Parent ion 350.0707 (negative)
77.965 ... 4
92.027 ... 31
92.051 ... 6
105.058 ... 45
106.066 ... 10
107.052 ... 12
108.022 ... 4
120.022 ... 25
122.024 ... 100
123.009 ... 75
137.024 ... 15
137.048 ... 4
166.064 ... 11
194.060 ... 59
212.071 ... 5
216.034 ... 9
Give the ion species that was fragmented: [M-H]-
Uncharged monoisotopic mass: 351.0777
Neutral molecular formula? C16H17NO6S
Assign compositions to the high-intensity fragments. 120.022 C7H4O2-, 105.058 C7H7N-, 92.027 C6H4O-
What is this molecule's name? 3-(2,5-dimethoxybenzenesulfonamido)-2-methylbenzoic acid
Structure, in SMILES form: c1ccc(NS(=O)(=O)c2cc(OC)ccc2OC)c(C)c1C(=O)O
Instrument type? Bruker timsTOF Pro 2
Collision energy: 60 eV
CCS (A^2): 177.3
